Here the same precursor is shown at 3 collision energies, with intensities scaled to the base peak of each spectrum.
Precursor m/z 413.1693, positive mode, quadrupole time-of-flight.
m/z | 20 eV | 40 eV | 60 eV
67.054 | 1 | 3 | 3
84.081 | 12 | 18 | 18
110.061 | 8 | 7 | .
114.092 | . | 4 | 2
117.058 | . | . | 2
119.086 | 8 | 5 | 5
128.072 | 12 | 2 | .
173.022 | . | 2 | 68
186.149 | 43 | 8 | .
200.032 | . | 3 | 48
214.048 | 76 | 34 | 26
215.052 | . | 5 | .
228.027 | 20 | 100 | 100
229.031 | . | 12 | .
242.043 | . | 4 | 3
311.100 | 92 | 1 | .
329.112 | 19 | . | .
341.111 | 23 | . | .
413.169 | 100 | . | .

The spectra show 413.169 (C20H24F3N2O4+) as the strongest signal at low energy, with 228.027 (C10H5F3NO2+) taking its place at high energy.
adduct	[M+H]+
fragments	341.111 C16H16F3N2O3+, 329.112 C15H16F3N2O3+, 311.100 C15H14F3N2O2+, 228.027 C10H5F3NO2+, 200.032 C9H5F3NO+, 186.149 C10H20NO2+, 128.072 C6H10NO2+, 84.081 C5H10N+
formula	C20H23F3N2O4
smiles	C1CC(OC2CCN(C(=O)c3cc4ccc(OC(F)(F)F)cc4[nH]3)CC2)CCO1
